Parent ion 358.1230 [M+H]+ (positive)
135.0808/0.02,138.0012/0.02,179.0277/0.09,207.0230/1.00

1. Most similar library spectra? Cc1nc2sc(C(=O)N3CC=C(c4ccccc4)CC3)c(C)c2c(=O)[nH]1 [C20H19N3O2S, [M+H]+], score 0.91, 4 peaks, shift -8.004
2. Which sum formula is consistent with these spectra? C18H19N3O3S
3. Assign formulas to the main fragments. 179.0277 C8H7N2OS+
4. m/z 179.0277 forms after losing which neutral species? C10H13NO2
5. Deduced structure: c1(CCNC(=O)c2sc3ncn(C)c(=O)c3c2C)ccccc1OC
6. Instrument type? Bruker timsTOF Pro 2
7. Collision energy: 40 eV
8. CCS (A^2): 183.7
